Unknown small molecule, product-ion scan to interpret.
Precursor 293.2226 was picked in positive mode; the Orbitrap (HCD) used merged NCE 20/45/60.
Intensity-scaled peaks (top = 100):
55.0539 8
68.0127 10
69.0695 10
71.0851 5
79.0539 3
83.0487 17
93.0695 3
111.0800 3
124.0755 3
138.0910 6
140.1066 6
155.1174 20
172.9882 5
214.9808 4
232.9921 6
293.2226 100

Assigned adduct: [M+H-H2O]+. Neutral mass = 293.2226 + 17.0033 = 310.2259 Da.
Got 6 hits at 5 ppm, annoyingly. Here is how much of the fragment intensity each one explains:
C17H30N2O3 +0.8 ppm, 87%
C10H30N8OS -1.4 ppm, 22%
C11H31N6O2P +4.1 ppm, 64%
The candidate C17H30N2O3 wins on explained fragment intensity; error +0.8 ppm, RDBE 4.
The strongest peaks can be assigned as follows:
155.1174 C8H15N2O+, loss of C9H14O
140.1066 C8H14NO+, loss of C9H15NO
138.0910 C8H12NO+, loss of C9H17NO
111.0800 C7H11O+, loss of C10H18N2O
83.0487 C5H7O+, loss of C12H22N2O
71.0851 C5H11+, loss of C12H18N2O2
69.0695 C5H9+, loss of C12H20N2O2
68.0127 C3H2NO+, loss of C14H27NO
55.0539 C4H7+, loss of C13H22N2O2
Bond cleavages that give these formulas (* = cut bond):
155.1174 *NNC1=CC(=O)CC(C)(C)C1
140.1066 *NC1=CC(=O)CC(C)(C)C1
138.0910 *NC1=CC(=O)CC(C)(C)C1
83.0487 *C(=O)CC(*)(C)C
Taken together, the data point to CCCCCC(O)CCC(=O)NNC1=CC(=O)CC(C)(C)C1 (C17H30N2O3).
